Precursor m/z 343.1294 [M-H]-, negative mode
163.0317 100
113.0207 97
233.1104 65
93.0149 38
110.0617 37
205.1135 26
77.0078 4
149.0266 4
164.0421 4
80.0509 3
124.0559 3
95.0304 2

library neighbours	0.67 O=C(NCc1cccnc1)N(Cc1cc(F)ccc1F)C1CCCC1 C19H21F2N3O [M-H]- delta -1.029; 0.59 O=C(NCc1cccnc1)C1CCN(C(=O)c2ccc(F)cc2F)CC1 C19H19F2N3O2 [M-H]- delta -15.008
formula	C16H22F2N2O2S
precursor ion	C16H21F2N2O2S-
fragments	163.0317 C8H4FN2O-; 113.0207 C6H3F2-; 93.0149 C6H2F-
smiles	CS(=O)CCNC(=O)N(Cc1cc(F)ccc1F)C1CCCC1
instrument	Bruker timsTOF Pro 2
collision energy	40 eV
ccs	181.5
